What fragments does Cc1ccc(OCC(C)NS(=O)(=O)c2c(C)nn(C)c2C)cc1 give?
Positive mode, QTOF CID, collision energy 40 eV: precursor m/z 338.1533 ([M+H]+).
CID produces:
30-100%	173.0384
5-30%	111.0919 109.0765 125.0714 188.0491 110.0838 190.0639 189.0564
CCS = 171.1
